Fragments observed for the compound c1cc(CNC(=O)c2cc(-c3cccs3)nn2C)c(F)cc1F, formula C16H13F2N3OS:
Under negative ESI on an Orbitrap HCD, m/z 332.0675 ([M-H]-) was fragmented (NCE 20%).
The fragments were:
high [above 30% of base peak] | 120.025 / 163.033 / 168.026 / 257.055 / 284.066 / 312.061 / 332.067
mid [5-30%] | 54.034 / 107.991 / 138.035 / 148.020 / 297.037
